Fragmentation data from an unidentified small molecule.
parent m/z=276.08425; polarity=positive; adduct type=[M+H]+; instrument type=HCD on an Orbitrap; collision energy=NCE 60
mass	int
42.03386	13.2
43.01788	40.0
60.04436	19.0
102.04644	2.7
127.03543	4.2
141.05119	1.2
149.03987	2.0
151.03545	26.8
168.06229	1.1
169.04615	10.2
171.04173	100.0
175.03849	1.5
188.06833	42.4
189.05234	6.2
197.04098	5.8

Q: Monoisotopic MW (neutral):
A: 275.0769
Q: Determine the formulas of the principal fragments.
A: 188.06833 C9H9F3N+; 171.04173 C9H6F3+; 151.03545 C9H5F2+; 60.04436 C2H6NO+; 43.01788 C2H3O+
Q: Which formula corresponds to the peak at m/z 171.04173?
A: C9H6F3+
Q: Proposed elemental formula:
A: C12H12F3NO3
Q: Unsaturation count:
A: 6
Q: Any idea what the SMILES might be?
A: CC(=O)NC(C)(C(=O)O)c1cccc(C(F)(F)F)c1
